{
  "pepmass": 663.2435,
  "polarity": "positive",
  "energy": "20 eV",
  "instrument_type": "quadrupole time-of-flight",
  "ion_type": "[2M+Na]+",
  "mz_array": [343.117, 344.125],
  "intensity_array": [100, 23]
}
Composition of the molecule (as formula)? C18H16N4O2.
